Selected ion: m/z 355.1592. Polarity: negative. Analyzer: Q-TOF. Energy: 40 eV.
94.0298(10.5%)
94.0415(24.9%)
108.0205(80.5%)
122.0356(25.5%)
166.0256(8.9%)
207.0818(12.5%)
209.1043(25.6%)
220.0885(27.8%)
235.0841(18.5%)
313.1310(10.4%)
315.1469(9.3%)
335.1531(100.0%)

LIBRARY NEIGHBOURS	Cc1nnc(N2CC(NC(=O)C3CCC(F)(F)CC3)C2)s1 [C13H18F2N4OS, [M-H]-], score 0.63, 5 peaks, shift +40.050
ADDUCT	[M-H]-
NEUTRAL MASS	356.1660
FORMULA	C16H22F2N4O3
NAME	4,4-difluoro-N-{1-[2-(morpholin-4-yl)-2-oxoethyl]-1H-pyrazol-3-yl}cyclohexane-1-carboxamide
SMILES	O=C(Nc1ccn(CC(=O)N2CCOCC2)n1)C1CCC(F)(F)CC1
